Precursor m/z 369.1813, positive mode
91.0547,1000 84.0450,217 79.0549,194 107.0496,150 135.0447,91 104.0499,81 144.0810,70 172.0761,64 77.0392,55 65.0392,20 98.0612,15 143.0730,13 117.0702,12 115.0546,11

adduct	[M+H]+
formula	C21H24N2O4
fragments	135.0447 C8H7O2+; 107.0496 C7H7O+; 91.0547 C7H7+; 84.0450 C4H6NO+; 79.0549 C6H7+
diagnostic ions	91.0547 = benzyl/tropylium, 77.0392 = phenyl
smiles	O=C(CC1CN(Cc2ccccc2)CCO1)NC(C(=O)O)c1ccccc1
name	(2S)-2-[2-(4-benzylmorpholin-2-yl)acetamido]-2-phenylacetic acid
instrument	Bruker timsTOF Pro 2
collision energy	60 eV
ccs	193.5
